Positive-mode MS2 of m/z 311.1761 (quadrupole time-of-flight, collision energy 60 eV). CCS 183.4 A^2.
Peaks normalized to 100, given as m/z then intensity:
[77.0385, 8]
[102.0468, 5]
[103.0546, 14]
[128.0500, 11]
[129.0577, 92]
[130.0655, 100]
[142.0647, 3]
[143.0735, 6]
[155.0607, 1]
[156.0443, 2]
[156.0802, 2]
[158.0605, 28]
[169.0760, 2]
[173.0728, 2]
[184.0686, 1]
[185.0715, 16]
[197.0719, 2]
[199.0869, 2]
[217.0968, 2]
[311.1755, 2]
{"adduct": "[M+H]+", "formula": "C19H22N2O2", "groups": "amide; benzene ring; pyridine; morpholine", "smiles": "O=C(c1ccc2ncccc2c1)N1CCOC2(CCCCC2)C1"}
